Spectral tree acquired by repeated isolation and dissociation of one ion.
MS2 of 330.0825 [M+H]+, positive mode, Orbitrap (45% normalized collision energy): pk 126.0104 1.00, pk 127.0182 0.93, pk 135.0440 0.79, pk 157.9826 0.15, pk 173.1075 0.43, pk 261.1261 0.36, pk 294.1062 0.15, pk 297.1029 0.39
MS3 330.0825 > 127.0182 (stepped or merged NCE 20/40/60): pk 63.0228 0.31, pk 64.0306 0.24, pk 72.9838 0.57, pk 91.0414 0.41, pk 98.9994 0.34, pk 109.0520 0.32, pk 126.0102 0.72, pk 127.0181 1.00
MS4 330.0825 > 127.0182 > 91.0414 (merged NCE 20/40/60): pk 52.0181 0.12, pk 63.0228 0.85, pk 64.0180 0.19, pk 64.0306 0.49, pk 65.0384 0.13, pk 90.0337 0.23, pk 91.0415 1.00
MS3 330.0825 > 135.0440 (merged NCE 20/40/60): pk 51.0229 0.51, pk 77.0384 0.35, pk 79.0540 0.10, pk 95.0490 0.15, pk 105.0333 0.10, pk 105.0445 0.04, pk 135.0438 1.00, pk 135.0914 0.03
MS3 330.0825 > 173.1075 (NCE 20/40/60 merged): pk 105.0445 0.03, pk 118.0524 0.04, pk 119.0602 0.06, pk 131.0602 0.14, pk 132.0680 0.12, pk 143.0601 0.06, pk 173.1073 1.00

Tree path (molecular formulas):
C17H17ClN3S+ -(C11H11N2S)-> C6H6ClN+ -(ClH)-> C6H5N+
C17H17ClN3S+ -(C6H4ClNS)-> C11H13N2+
1. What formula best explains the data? C17H16ClN3S
2. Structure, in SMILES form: N#Cc1cc2c(nc1SCc1ccc(Cl)nc1)CCCCC2
